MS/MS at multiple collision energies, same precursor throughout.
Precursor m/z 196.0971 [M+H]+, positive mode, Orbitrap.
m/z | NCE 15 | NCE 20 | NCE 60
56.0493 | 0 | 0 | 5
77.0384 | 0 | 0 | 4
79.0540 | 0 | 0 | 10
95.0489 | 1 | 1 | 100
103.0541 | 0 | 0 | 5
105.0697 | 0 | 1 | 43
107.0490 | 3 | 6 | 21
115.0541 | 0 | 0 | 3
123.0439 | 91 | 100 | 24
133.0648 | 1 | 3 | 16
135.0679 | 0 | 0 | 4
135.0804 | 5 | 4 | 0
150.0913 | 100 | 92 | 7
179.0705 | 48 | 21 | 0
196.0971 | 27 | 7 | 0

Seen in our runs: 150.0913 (C9H12NO+) tops the low-energy scan, 95.0489 (C6H7O+) tops the high-energy scan.
Fragments	179.0705 C10H11O3+; 150.0913 C9H12NO+; 133.0648 C9H9O+; 107.0490 C7H7O+; 105.0697 C8H9+; 95.0489 C6H7O+
Formula	C10H13NO3
Smiles	c1cc(CC(C)(N)C(=O)O)ccc1O
Name	Metyrosine
